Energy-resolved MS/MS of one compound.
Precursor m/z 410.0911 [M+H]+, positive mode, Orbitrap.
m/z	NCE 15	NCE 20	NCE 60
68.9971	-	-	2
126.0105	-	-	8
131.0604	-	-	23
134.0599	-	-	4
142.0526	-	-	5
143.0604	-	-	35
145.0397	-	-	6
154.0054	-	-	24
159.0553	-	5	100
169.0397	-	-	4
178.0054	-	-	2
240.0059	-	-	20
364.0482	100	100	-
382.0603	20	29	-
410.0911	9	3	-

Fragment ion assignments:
382.0603 C19H13ClN3O4+; 364.0482 C19H11ClN3O3+; 131.0604 C8H7N2+
Give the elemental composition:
C21H16ClN3O4
Propose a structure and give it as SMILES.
CCOC(=O)c1c(Nc2ccccc2Cl)oc(C=C2C=Nc3ncccc32)c1O
Name:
Cdc7-IN-1
